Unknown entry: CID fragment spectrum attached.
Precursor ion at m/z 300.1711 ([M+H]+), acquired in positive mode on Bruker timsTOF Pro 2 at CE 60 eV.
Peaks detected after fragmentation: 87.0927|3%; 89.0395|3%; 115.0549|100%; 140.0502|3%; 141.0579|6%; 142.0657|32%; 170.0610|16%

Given [M+H]+, one obtains M = 300.1711 - 1.0073 = 299.1638 Da.
Neutral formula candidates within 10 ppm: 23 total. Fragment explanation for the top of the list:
C8H23FN7O2P +1.1 ppm, 75%
C17H21N3O2 +1.5 ppm, 97%
C10H18FN9O +6.6 ppm, 75%
The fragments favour C17H21N3O2 (+1.5 ppm; RDBE 9).
The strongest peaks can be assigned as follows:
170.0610 C11H8NO+, loss of C6H14N2O
142.0657 C10H8N+, loss of C7H14N2O2
141.0579 C10H7N+, loss of C7H15N2O2
140.0502 C10H6N+, loss of C7H16N2O2
Cleaved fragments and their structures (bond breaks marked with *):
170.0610 *C(=O)c1c[nH]cc1-c1ccccc1
142.0657 *c1c[nH]cc1-c1ccccc1
141.0579 *c1c[nH]cc1-c1ccccc1
140.0502 *c1c[nH]cc1-c1ccccc1
The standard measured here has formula C17H21N3O2 and structure CN(C)C1CN(C(=O)c2c[nH]cc2-c2ccccc2)CC1O.
